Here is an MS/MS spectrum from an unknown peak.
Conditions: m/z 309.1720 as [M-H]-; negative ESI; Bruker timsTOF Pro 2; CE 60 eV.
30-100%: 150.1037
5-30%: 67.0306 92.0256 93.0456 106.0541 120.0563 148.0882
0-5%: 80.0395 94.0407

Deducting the [M-H]- adduct from the precursor gives 309.1720 + 1.0073 = 310.1793 Da.
Formula: C18H22N4O, -0.3 ppm, RDBE 10 (one of 23 candidates at 10 ppm).
Identify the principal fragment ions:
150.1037 C8H12N3-, loss of C10H9NO
148.0882 C8H10N3-, loss of C10H11NO
120.0563 C6H6N3-, loss of C12H15NO
106.0541 C6H6N2-, loss of C12H15N2O
93.0456 C5H5N2-, loss of C13H16N2O
92.0256 C4H2N3-, loss of C14H19NO
67.0306 C3H3N2-, loss of C15H18N2O
Likely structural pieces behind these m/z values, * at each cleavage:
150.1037 *N1CCCCC1c1ncc[nH]1
148.0882 *N1CCCCC1c1ncc[nH]1
106.0541 *CCC(*)c1ncc[nH]1
93.0456 *CC(*)c1ncc[nH]1
Formula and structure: C18H22N4O; O=C(NC1CCc2ccccc21)N1CCCCC1c1ncc[nH]1
